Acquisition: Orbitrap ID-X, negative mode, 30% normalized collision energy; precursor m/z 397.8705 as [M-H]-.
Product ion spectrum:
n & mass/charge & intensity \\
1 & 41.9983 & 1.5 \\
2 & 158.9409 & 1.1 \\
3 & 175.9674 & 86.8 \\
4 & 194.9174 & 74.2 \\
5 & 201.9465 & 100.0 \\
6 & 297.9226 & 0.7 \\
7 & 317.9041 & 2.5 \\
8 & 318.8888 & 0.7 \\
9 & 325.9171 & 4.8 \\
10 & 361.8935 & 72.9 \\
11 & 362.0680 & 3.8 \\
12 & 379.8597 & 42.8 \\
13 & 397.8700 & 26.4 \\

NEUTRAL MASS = 398.8790
PRECURSOR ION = C13H5Cl5NO3-
FRAGMENTS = 201.9465 C7H2Cl2NO2-, 194.9174 C6H2Cl3O-, 175.9674 C6H4Cl2NO-
FORMULA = C13H6Cl5NO3
RDBE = 9
CLASS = Anilides
GROUPS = amide; phenol; benzene ring; aryl chloride
SMILES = O=C(Nc1cc(Cl)cc(Cl)c1O)c1c(O)c(Cl)cc(Cl)c1Cl
NAME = Oxyclozanide
